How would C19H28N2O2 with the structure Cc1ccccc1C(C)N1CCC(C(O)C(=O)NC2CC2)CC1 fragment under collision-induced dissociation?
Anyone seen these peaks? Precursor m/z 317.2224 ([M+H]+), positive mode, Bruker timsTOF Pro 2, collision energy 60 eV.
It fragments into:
+++ (over 30%): 119.087 [C9H11+],91.055 [C7H7+],117.071 [C9H9+]
++ (5 to 30%): 114.092 [C6H12NO+],103.055 [C8H7+],104.063 [C8H8+],115.055 [C9H7+],96.082 [C6H10N+],77.039 [C6H5+],93.071 [C7H9+],79.055 [C6H7+]
+ (up to 5%): 78.047 [C6H6+],85.066 [C5H9O+]
